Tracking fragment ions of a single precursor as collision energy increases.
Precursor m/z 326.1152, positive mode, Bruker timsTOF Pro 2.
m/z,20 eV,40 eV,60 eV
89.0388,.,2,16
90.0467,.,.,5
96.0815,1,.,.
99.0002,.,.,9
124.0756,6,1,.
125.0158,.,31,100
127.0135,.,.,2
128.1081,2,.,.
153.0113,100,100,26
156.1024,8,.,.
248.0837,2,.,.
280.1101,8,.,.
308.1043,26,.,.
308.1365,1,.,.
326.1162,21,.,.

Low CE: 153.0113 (C8H6ClO+) most intense. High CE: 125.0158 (C7H6Cl+) most intense.
adduct: [M+H]+
fragments: 308.1043 C16H19ClNO3+, 153.0113 C8H6ClO+, 125.0158 C7H6Cl+, 89.0388 C7H5+
formula: C16H20ClNO4
smiles: COCC1(C(=O)O)CCCN(C(=O)c2ccc(Cl)cc2C)C1
